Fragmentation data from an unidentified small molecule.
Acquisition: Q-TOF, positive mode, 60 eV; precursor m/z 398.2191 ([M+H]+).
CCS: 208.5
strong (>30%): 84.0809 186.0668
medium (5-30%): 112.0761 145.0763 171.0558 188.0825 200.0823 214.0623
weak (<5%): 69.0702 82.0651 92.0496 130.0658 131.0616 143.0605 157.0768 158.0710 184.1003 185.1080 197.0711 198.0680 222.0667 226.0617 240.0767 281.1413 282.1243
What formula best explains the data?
C21H27N5O3
Structural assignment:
CC(C)CNC(=O)N1CCCC(C(=O)Nc2ccc(Oc3ncccn3)cc2)C1
Identity:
N1-(2-methylpropyl)-N3-[4-(pyrimidin-2-yloxy)phenyl]piperidine-1,3-dicarboxamide
